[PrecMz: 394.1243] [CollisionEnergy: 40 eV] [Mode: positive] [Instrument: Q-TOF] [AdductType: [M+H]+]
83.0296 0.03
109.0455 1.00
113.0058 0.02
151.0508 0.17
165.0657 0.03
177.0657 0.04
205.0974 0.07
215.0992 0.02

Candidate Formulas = C18H20FN3O4S (+3.0 ppm), C11H25FN3O7PS (+9.0 ppm), C23H20ClNO3 (+9.8 ppm); 142 CHNOPSFCl formulas within 10 ppm
Formula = C18H20FN3O4S
Rdbe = 10
Smiles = O=C(O)c1ccc(N2CCC(NS(=O)(=O)Cc3ccc(F)cc3)CC2)nc1
